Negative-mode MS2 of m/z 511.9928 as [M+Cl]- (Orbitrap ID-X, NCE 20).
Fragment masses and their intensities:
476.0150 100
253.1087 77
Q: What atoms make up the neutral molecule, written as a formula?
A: C20H14Cl2FN5O2S
Q: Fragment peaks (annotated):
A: 476.0150 C20H13Cl2FN5O2S-
